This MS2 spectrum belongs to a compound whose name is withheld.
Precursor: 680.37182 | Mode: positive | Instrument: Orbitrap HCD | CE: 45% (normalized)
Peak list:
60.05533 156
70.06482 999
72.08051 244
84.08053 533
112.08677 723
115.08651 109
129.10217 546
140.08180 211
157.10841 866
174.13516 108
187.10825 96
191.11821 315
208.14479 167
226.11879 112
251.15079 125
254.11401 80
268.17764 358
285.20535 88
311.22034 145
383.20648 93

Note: [M+H]+ assumed; M = 680.37182 - 1.0073 = 679.3645 Da.
Accurate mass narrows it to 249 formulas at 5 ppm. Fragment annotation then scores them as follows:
C39H46FN7O3 -0.1 ppm, 100%
C31H47F6N7O3 +0.1 ppm, 100%
C30H57N5O8S2 -0.5 ppm, 100%
C30H49N9O9 -1.1 ppm, 100%
Tied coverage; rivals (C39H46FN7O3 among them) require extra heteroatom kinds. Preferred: C30H49N9O9, -1.1 ppm, RDBE 11.
With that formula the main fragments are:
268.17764 C12H22N5O2+, loss of C18H28N4O7
157.10841 C6H13N4O+, loss of C24H37N5O8
129.10217 C6H13N2O+, loss of C24H37N7O8
112.08677 C5H10N3+, loss of C25H40N6O9
84.08053 C5H10N+, loss of C25H40N8O9
72.08051 C4H10N+, loss of C26H40N8O9; valine immonium
70.06482 C4H8N+, loss of C26H42N8O9
Any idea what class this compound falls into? Amino acids, peptides, and analogues
Identification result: Thymopentin (C30H49N9O9) with SMILES C(CN=C(N)N)CC(N)C(=O)NC(CCCCN)C(=O)NC(CC(=O)O)C(=O)NC(C(=O)NC(Cc1ccc(O)cc1)C(=O)O)C(C)C.
